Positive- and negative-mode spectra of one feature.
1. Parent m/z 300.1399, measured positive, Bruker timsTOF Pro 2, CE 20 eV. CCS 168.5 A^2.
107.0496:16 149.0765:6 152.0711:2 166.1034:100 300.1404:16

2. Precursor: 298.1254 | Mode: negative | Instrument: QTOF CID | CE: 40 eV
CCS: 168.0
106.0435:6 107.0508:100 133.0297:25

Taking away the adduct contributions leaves 299.1326 from 300.1399 as [M+H]+; 299.1327 from 298.1254 as [M-H]-.
Formula	C18H18FNO2
Fragments	from the [M-H]- precursor, 133.0297 C8H5O2-; 107.0508 C7H7O-
Smiles	O=C(Cc1ccccc1O)NCC1(c2ccc(F)cc2)CC1
